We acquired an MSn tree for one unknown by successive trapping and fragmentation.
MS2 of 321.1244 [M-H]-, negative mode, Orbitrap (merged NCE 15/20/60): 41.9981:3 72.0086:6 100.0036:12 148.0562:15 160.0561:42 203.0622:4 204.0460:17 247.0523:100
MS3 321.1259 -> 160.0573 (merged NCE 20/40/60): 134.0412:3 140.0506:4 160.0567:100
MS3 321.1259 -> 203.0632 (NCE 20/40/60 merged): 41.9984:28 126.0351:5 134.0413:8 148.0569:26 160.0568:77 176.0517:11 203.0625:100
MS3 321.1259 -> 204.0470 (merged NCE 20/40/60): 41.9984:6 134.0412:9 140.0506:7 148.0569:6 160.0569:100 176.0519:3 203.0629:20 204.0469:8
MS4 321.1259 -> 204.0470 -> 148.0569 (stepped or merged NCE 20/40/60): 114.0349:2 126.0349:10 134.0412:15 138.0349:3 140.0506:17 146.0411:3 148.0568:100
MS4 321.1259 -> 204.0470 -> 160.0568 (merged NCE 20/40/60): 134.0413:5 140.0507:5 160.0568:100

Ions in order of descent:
C16H18FN2O4- -(C6H11NO4)-> C10H7FN-
C16H18FN2O4- -(C5H10O3)-> C11H8FN2O-
C16H18FN2O4- -(C5H11NO2)-> C11H7FNO2- -(C2O2)-> C9H7FN-
C16H18FN2O4- -(C5H11NO2)-> C11H7FNO2- -(CO2)-> C10H7FN-
{"formula": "C16H19FN2O4", "smiles": "O(C(=O)NC(Cc1c[nH]c2ccc(F)cc12)C(=O)O)C(C)(C)C"}
